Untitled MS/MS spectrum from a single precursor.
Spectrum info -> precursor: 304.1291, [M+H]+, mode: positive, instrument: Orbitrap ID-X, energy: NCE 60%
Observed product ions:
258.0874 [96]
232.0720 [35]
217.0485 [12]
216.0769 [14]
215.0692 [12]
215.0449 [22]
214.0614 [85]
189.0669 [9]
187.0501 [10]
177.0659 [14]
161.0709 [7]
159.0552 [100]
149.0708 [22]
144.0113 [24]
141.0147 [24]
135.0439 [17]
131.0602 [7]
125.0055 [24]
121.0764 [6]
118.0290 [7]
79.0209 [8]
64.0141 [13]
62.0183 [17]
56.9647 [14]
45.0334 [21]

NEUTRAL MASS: 303.1219
PRECURSOR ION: C15H18N3O4+
FRAGMENTS: 258.0874 C13H12N3O3+, 232.0720 C11H10N3O3+, 214.0614 C11H8N3O2+
NEUTRAL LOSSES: C2H6O (ethanol) to 258.0874
FORMULA: C15H17N3O4
RDBE: 9
GROUPS: methoxy, pyridine, furan, pyrimidine
SMILES: CCOCCn1cnc2c(oc3nc(OC)cc(C)c32)c1=O
